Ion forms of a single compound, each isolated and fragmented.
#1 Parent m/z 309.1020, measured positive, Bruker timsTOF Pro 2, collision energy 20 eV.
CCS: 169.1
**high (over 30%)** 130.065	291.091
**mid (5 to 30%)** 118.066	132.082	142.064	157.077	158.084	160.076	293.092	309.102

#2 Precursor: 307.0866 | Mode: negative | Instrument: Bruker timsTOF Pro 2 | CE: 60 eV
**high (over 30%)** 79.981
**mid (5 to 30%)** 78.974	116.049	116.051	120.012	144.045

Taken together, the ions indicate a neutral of 308.0947 from 309.1020 as [M+H]+, 308.0939 from 307.0866 as [M-H]-.
{"formula": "C13H16N4O3S", "fragments": "from the [M+H]+ precursor, 291.091 C13H15N4O2S+, 157.077 C10H9N2+", "smiles": "O=S(=O)(NCc1cn(-c2ccccc2CO)nn1)C1CC1"}
